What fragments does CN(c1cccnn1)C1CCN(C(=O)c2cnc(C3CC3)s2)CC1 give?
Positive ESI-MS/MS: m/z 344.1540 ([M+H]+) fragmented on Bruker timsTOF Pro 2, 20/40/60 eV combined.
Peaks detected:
-----
mz[152.0169]=999
mz[124.0220]=830
mz[344.1552]=669
mz[235.0905]=171
mz[110.0718]=158
mz[97.0111]=132
mz[219.1245]=131
mz[193.1451]=67
-----
